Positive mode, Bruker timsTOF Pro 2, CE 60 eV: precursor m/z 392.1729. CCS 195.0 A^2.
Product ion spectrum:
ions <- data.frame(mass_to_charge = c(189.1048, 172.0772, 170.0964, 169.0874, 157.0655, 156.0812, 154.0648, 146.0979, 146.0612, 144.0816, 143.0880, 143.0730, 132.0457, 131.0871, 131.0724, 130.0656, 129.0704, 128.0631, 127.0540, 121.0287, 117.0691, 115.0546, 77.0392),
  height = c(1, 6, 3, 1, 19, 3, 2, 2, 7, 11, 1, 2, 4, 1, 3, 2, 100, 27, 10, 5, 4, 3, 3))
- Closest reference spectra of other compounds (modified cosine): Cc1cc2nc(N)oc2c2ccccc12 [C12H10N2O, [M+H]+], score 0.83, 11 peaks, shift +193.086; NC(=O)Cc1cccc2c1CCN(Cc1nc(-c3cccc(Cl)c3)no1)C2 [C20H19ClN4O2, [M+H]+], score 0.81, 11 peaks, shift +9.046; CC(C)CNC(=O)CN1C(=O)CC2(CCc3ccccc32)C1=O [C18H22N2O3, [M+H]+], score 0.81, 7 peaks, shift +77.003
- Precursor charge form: [M+H]+
- Assigned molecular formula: C21H21N5O3
- Best-matching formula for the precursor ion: C21H22N5O3+
- Label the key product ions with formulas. 172.0772 C11H10NO+; 157.0655 C11H9O+; 146.0612 C9H8NO+; 144.0816 C10H10N+; 129.0704 C10H9+; 128.0631 C10H8+; 127.0540 C10H7+; 117.0691 C9H9+
- Give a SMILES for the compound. NC(=O)Cc1cccc2c1CCN(C(=O)CCn1nnc3ccccc3c1=O)C2
